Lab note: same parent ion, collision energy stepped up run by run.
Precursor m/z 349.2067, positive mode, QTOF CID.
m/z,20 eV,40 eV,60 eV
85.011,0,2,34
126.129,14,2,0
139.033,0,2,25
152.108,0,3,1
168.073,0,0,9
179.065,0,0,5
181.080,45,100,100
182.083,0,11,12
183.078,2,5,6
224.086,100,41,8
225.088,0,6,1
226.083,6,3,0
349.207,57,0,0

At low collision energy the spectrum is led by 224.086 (C10H14N3OS+); at high energy, 181.080 (C9H13N2S+) takes over.
Precursor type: [M+H]+
List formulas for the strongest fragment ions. 224.086 C10H14N3OS+, 181.080 C9H13N2S+, 139.033 C6H7N2S+, 126.129 C8H16N+
Composition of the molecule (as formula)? C18H28N4OS
Translate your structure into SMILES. O=C(NCCc1csc(N2CCCC2)n1)N1CCC2CCCCC21
